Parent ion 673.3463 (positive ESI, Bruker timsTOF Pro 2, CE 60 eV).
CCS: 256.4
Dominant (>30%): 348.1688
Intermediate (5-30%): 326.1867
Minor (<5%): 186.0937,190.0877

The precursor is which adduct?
[2M+Na]+
Formula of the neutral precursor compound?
C19H23N3O2
Note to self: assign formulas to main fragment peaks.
348.1688 C19H23N3NaO2+
Compound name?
N-[(1S,2R,3R)-3-hydroxy-2-(1H-pyrazol-1-yl)cyclobutyl]-1-(2-methylphenyl)cyclobutane-1-carboxamide
Suggested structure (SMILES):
Cc1ccccc1C1(C(=O)NC2CC(O)C2n2cccn2)CCC1
